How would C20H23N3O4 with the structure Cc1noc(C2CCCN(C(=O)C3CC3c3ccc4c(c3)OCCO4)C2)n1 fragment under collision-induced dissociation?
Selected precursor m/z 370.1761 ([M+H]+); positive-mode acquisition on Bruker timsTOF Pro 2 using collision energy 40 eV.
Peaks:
[103.0547,0.10] = C8H7+
[119.0497,0.10] = C8H7O+
[131.0497,0.45] = C9H7O+
[139.0869,0.12] = C7H11N2O+
[147.0446,0.16] = C9H7O2+
[159.0447,0.09] = C10H7O2+
[160.0521,0.10] = C8H6N3O+
[168.1138,0.20] = C8H14N3O+
[175.0759,1.00] = C11H11O2+
[185.0602,0.35] = C12H9O2+
[203.0708,0.66] = C12H11O3+
[213.0666,0.05]
Ion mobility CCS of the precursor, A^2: 190.4
